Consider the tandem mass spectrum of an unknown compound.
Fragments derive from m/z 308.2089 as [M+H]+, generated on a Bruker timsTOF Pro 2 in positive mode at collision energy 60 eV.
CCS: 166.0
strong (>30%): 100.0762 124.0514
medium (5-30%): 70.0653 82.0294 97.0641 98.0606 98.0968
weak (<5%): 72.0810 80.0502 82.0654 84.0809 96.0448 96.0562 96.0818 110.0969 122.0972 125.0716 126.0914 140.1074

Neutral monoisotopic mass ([M+H]+): 308.2089 - 1.0073 = 307.2016 Da
Within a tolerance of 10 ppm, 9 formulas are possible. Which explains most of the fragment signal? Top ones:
C12H26FN5O3 -1.1 ppm, 98%
C15H25N5O2 +2.6 ppm, 100%
C10H26ClN9 +5.4 ppm, 92%
Note: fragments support C15H25N5O2 best. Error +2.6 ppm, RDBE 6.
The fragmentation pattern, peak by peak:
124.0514 C5H6N3O+, loss of C10H20N2O
100.0762 C5H10NO+, loss of C10H16N4O; methylene-morpholinium
98.0968 C6H12N+, loss of C9H14N4O2
98.0606 C5H8NO+, loss of C10H18N4O
97.0641 C6H9O+, loss of C9H17N5O
Observed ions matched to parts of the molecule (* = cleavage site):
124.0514 *C(=O)Cc1cnnn1C
100.0762 *CN1CCOCC1
98.0968 *CC1CCCN(*)C1
98.0606 *CN1CCOCC1
These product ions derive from C1CC(CN2CCOCC2)CN(C(=O)Cc2cnnn2C)C1, molecular formula C15H25N5O2.
